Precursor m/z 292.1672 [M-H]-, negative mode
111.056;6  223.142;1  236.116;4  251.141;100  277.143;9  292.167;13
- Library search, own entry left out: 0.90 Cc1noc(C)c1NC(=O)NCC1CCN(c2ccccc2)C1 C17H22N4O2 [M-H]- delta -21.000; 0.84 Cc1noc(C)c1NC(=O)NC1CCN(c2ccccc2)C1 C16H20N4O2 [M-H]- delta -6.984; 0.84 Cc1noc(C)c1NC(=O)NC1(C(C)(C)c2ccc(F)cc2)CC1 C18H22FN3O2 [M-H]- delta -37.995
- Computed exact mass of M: 293.1739
- Top-ranked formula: C15H23N3O3
- Annotate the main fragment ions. 277.143 C14H19N3O3-; 251.141 C13H19N2O3-; 111.056 C5H7N2O-
- Which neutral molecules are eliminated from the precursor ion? CH3 (a methyl radical) to 277.143; C2H3N (acetonitrile) to 251.141
- Which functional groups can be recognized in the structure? urea
- Proposed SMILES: Cc1noc(C)c1NC(=O)NC1CCOC2(CCCC2)C1
- MS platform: Bruker timsTOF Pro 2
- Which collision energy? 20 eV
- CCS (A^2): 177.8
